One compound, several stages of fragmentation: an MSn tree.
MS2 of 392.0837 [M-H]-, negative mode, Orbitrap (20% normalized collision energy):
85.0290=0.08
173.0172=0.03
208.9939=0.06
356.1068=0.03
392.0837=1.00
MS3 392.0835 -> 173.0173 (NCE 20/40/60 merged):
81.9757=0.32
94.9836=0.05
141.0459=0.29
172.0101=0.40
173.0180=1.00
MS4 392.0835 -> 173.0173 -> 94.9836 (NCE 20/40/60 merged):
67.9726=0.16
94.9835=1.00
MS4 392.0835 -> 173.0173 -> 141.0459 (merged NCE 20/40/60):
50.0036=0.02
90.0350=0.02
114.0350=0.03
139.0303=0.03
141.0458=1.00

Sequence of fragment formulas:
C18H19ClN3O3S- -(C9H14ClNO3)-> C9H5N2S- -(S)-> C9H5N2-
Question: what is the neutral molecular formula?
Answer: C18H20ClN3O3S
Question: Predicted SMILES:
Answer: CC1CN(C(=O)Nc2cccnc2-c2ccc(Cl)s2)CC2(CCOC2)O1
